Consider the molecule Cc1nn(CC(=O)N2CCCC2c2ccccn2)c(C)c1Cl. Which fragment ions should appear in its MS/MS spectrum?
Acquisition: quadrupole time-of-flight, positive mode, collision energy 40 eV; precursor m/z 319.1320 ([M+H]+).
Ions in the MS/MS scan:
```text
80.050 <19%> = C5H6N+
116.026 <9%>
117.058 <11%> = C8H7N+
120.045 <13%> = C7H6NO+
120.081 <10%> = C8H10N+
132.081 <25%> = C9H10N+
134.060 <12%>
143.037 <100%> = C6H8ClN2+
147.092 <59%> = C9H11N2+
149.108 <27%> = C9H13N2+
171.032 <28%> = C7H8ClN2O+
189.103 <98%> = C11H13N2O+
```
